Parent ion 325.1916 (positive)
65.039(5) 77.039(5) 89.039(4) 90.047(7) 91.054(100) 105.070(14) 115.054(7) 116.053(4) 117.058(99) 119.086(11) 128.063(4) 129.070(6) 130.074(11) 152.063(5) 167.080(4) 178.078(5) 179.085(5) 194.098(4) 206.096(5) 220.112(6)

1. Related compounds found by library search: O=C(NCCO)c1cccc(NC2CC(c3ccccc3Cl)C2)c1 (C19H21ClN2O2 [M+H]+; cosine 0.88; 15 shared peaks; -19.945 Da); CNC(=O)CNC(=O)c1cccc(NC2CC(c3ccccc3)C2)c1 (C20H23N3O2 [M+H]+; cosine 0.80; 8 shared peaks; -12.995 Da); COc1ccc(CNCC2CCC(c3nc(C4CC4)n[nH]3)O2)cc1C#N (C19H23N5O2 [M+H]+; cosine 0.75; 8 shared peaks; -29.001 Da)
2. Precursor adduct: [M+H]+
3. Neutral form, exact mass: 324.1838
4. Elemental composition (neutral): C20H24N2O2
5. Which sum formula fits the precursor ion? C20H25N2O2+
6. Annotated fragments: 119.086 C9H11+; 117.058 C8H7N+; 105.070 C8H9+; 91.054 C7H7+; 90.047 C7H6+
7. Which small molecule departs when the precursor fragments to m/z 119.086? C11H14N2O2
8. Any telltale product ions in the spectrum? 91.054 = benzyl/tropylium, 77.039 = phenyl
9. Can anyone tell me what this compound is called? N-(2-hydroxyethyl)-3-{[3-(3-methylphenyl)cyclobutyl]amino}benzamide
10. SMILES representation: Cc1cccc(C2CC(Nc3cccc(C(=O)NCCO)c3)C2)c1
11. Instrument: Bruker timsTOF Pro 2
12. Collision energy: 60 eV
13. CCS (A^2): 194.1
